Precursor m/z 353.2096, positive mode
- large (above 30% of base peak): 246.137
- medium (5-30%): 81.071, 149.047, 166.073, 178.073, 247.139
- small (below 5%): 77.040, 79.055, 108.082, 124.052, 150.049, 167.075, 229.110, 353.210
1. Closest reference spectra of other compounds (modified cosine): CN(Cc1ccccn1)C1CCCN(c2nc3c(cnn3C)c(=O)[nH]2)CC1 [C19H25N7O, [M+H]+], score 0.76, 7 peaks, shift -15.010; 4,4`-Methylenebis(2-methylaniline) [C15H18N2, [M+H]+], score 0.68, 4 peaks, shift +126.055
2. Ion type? [M+H]+
3. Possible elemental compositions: C15H32N2O5S (-2.5 ppm), C19H24N6O (+3.3 ppm), C15H29FN2O6 (+3.9 ppm), C14H30FN4O3P (-4.6 ppm), C16H30F2N2O2S (+7.7 ppm); 35 CHNOPSFCl formulas within 10 ppm
4. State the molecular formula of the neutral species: C19H24N6O
5. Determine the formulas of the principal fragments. 246.137 C12H16N5O+; 178.073 C7H8N5O+; 166.073 C6H8N5O+; 149.047 C6H5N4O+; 81.071 C6H9+; 79.055 C6H7+
6. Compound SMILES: Cc1ccccc1NC1(CNc2nc3c(cnn3C)c(=O)[nH]2)CCCC1
7. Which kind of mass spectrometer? Bruker timsTOF Pro 2
8. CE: stepped 20/40/60 eV
9. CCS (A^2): 182.7
